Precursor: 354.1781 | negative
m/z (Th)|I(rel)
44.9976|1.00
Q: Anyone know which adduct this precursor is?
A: [M+HCOO]-
Q: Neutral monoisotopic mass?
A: 309.1801
Q: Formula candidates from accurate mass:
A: C14H23N5O3 (-0.6 ppm), C14H31NO2S2 (+0.9 ppm), C9H24ClN9O (+2.1 ppm), C13H27NO7 (+3.7 ppm), C11H24FN5O4 (-4.3 ppm); 6 CHNOPSFCl formulas within 5 ppm
Q: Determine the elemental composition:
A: C14H23N5O3
Q: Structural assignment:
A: COc1nc(OC)nc(N2CCC(C(=O)NC(C)(C)C)C2)n1
Q: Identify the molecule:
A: N-tert-butyl-1-(4,6-dimethoxy-1,3,5-triazin-2-yl)pyrrolidine-3-carboxamide
Q: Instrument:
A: Orbitrap ID-X
Q: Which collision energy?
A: NCE 60
